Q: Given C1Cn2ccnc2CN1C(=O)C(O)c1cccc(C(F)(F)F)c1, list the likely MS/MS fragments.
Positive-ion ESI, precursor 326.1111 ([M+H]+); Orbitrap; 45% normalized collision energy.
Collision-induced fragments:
[
44.0496 15
56.0496 6
68.0495 9
81.0448 31
83.0605 6
95.0605 5
96.0683 9
109.0398 10
109.0762 8
122.0714 100
123.0793 10
124.0871 54
140.0816 9
152.0821 55
155.0305 23
157.0463 7
159.0419 33
237.0638 5
280.1064 30
326.1115 5
]
